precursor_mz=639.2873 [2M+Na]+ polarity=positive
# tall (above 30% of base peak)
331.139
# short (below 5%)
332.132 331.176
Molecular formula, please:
C14H20N4O4
How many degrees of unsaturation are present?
7
Instrument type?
Bruker timsTOF Pro 2
Which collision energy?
40 eV
CCS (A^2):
239.5
